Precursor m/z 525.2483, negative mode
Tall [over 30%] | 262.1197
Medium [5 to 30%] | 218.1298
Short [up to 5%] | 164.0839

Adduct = [2M-H]-
Neutral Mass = 263.1270
Formula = C13H17N3O3
Rdbe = 7
Smiles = O=C(O)C1CCN(C(=O)c2n[nH]c3c2CCCC3)C1
Instrument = Bruker timsTOF Pro 2
Collision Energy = 40 eV
Ccs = 229.1
